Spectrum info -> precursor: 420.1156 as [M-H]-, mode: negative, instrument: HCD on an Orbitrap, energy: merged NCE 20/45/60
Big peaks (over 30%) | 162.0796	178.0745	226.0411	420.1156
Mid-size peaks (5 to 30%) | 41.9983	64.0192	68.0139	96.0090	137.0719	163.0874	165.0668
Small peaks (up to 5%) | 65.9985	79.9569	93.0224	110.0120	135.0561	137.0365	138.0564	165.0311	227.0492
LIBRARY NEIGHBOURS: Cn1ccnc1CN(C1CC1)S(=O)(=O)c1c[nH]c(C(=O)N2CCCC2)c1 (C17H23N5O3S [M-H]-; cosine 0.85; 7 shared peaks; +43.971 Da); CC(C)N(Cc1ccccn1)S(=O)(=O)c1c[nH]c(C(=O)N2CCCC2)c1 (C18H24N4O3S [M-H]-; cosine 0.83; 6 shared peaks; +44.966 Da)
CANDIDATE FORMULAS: C20H24ClN3O3S (+0.4 ppm), C10H22ClF2N9O3S (+1.4 ppm), C11H24ClN5O10 (+4.1 ppm), C22H25Cl2NO3 (+4.1 ppm), C26H19N3OS (-4.8 ppm); 97 CHNOPSFCl formulas within 5 ppm
FORMULA: C20H24ClN3O3S
PRECURSOR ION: C20H23ClN3O3S-
FRAGMENTS: 163.0874 C9H11N2O-; 137.0719 C7H9N2O-; 64.0192 C4H2N-
DIAGNOSTIC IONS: 41.9983 = cyanate
SMILES: O=C(c1cc(S(=O)(=O)N2CCCC2Cc2ccccc2Cl)c[nH]1)N1CCCC1
